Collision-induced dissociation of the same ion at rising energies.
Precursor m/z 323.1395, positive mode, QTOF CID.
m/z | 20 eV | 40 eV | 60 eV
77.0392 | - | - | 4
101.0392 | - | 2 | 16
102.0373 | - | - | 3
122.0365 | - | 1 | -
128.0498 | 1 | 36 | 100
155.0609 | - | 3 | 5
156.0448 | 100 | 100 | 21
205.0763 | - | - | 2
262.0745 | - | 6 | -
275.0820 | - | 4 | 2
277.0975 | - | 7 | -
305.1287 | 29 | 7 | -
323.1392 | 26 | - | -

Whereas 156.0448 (C10H6NO+) is the most intense fragment under gentle conditions, 128.0498 (C9H6N+) prevails under harsh ones.
{"adduct": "[M+H]+", "formula": "C19H18N2O3", "smiles": "CCOc1ccc(NC(=O)c2cccc3cccnc23)cc1OC"}
